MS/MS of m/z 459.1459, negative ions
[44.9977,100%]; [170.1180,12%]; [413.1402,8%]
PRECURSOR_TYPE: [M+HCOO]-. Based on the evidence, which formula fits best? C20H28Cl2N2O3. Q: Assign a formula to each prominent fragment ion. 413.1402 C20H27Cl2N2O3-, 170.1180 C9H16NO2-. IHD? 7. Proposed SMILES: CC(C)(CNC(=O)N1CCOC2(CCOCC2)CC1)c1ccc(Cl)c(Cl)c1. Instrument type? Orbitrap ID-X. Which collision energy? 20% (normalized).
